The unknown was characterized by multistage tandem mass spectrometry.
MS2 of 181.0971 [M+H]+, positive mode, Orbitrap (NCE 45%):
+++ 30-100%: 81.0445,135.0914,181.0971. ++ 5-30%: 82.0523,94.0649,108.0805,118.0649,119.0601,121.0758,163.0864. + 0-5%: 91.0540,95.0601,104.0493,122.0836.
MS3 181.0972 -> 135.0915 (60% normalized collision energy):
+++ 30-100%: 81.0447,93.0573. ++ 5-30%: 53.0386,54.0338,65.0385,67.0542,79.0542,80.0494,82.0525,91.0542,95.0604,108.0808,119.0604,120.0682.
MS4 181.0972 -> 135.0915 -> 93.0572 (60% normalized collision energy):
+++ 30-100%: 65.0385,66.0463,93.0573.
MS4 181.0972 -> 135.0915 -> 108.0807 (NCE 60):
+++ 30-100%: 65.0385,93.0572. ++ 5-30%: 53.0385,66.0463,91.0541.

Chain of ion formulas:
C9H13N2O2+ -(CH2O2)-> C8H11N2+ -(C2H4N)-> C6H7N+
C9H13N2O2+ -(CH2O2)-> C8H11N2+ -(CHN)-> C7H10N+
1. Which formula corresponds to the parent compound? C9H12N2O2
2. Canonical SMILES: O=C(O)CC1CCn2cncc2C1
